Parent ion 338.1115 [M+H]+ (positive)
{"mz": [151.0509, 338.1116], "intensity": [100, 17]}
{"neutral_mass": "337.1038", "candidate_formulas": "C11H20FN5O2S2 (-0.1 ppm), C16H14F3N3O2 (+1.2 ppm), C10H20Cl2F3N5 (-1.7 ppm), C19H13F2N3O (+4.6 ppm), C9H17FN7O4P (-6.4 ppm); 74 CHNOPSFCl formulas within 10 ppm", "formula": "C16H14F3N3O2", "smiles": "O=C(c1cc2n(n1)CCCO2)N1CCc2c1cccc2C(F)(F)F", "instrument": "Bruker timsTOF Pro 2", "collision_energy": "20 eV", "ccs": "170.7"}
